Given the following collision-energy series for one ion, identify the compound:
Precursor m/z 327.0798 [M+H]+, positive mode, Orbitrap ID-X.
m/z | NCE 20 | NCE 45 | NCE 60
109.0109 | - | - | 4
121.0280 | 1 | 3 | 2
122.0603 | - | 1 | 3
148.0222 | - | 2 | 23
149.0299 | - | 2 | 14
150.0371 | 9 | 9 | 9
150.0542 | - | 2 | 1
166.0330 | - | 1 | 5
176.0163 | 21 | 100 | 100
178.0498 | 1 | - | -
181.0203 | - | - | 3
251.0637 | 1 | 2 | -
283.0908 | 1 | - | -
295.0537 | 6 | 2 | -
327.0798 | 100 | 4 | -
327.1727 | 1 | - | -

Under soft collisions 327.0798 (C17H15N2O3S+) leads; under hard collisions 176.0163 (C9H6NOS+) leads.
Top-ranked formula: C17H14N2O3S
Connectivity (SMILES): COC(=O)c1ccc(NC(=O)c2ccc3nc(C)sc3c2)cc1
Identify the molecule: 4-[[(2-methyl-1,3-benzothiazol-6-yl)-oxomethyl]amino]benzoic acid methyl ester
